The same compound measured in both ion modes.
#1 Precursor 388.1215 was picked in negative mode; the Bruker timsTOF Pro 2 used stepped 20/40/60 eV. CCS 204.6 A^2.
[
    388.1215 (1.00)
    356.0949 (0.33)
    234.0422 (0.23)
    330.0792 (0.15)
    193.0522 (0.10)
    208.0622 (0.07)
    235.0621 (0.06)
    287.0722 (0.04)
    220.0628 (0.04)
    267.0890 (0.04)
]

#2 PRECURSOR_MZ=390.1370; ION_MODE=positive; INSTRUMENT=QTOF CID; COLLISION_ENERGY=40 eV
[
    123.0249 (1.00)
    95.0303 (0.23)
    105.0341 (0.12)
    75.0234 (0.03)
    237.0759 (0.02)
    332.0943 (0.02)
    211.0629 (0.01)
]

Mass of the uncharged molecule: 389.1288 from 388.1215 as [M-H]-; 389.1297 from 390.1370 as [M+H]+.
Formula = C21H16FN5O2
Fragments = from the [M-H]- precursor, 356.0949 C20H11FN5O-, 330.0792 C18H9FN5O-, 234.0422 C12H4N5O-, 208.0622 C11H6N5-, 193.0522 C11H5N4-
Smiles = COCCn1c(NC(=O)c2ccc(F)cc2)c(C#N)c2nc3ccccc3nc21
